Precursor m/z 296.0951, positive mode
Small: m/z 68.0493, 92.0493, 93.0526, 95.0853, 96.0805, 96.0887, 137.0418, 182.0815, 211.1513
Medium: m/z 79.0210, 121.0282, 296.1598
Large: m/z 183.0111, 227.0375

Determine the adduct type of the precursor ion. [M+H]+
Anyone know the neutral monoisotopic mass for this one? 295.0878
Formula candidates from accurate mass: C14H17NO4S (0.0 ppm), C17H14ClN3 (+0.7 ppm), C9H12F3N5O3 (-4.7 ppm); 20 CHNOPSFCl formulas within 5 ppm
What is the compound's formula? C14H17NO4S
Q: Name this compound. 4-(4-methanesulfonylbenzoyl)-7-oxa-4-azaspiro[2.5]octane
Inferred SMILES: CS(=O)(=O)c1ccc(C(=O)N2CCOCC23CC3)cc1
Which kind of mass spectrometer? Orbitrap ID-X
Collision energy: NCE 30%
